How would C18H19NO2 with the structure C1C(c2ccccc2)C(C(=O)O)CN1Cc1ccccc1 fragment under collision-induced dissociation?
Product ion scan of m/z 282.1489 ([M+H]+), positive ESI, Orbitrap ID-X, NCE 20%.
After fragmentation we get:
strong (>30%): 91.0542 [C7H7+] 282.1492 [C18H20NO2+]
medium (5-30%): 190.0864 [C11H12NO2+] 264.1386 [C18H18NO+]
weak (<5%): 172.0759 [C11H10NO+]
